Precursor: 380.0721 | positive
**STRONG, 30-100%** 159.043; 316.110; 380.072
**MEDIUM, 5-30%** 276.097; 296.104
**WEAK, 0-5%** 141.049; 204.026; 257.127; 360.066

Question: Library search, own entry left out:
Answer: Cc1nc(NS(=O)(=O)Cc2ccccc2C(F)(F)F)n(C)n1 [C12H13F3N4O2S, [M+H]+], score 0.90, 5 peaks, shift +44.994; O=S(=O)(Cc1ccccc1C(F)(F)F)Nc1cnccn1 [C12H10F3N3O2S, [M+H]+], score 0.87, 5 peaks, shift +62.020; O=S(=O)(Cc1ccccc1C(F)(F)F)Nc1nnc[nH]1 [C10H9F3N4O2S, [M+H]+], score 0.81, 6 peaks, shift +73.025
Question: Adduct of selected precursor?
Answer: [M+H]+
Question: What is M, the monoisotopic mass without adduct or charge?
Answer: 379.0636
Question: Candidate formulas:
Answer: C14H8F3N7O3 (+2.0 ppm), C11H13Cl2F2N9 (+2.4 ppm), C14H16F3N3O2S2 (+3.2 ppm), C15H16ClF2NO6 (+3.7 ppm), C13H16ClF2N5O2S (-8.7 ppm); 149 CHNOPSFCl formulas within 10 ppm
Question: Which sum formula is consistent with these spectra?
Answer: C14H16F3N3O2S2
Question: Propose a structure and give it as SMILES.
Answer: CC(C)(C)c1nnc(NS(=O)(=O)Cc2ccccc2C(F)(F)F)s1
Question: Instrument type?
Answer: Bruker timsTOF Pro 2
Question: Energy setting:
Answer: 20 eV
Question: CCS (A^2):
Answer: 174.6
